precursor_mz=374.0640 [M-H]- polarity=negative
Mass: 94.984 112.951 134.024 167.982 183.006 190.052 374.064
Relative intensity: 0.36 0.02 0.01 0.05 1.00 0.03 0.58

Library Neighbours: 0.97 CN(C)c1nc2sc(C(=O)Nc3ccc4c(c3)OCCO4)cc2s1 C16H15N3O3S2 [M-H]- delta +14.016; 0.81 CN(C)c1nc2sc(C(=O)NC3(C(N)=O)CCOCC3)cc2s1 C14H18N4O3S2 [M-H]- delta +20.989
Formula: C17H17N3O3S2
Smiles: CN(C)c1nc2sc(C(=O)Nc3ccc4c(c3)OCCCO4)cc2s1
Name: N-(3,4-dihydro-2H-1,5-benzodioxepin-7-yl)-2-(dimethylamino)thieno[2,3-d][1,3]thiazole-5-carboxamide
Instrument: Bruker timsTOF Pro 2
Collision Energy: stepped 20/40/60 eV
Ccs: 198.3
